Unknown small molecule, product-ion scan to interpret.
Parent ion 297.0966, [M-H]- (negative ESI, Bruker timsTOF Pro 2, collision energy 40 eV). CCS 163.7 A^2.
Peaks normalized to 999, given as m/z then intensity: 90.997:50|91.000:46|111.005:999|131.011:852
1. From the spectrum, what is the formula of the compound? C13H13F3N4O
2. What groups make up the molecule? amide; benzene ring; aryl fluoride
3. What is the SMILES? Cc1nc(CCCNC(=O)c2c(F)cc(F)cc2F)n[nH]1
